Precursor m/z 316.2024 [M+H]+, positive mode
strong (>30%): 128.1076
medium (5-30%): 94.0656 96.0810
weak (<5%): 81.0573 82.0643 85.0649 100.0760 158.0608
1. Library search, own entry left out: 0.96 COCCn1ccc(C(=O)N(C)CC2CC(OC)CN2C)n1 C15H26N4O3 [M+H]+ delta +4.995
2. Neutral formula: C18H25N3O2
3. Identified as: 3-[({[(2S,4S)-4-methoxy-1-methylpyrrolidin-2-yl]methyl}(methyl)amino)methyl]-1,2-dihydroquinolin-2-one
4. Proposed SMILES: COC1CC(CN(C)Cc2cc3ccccc3[nH]c2=O)N(C)C1
5. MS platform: Bruker timsTOF Pro 2
6. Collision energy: 40 eV
7. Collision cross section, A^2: 172.3
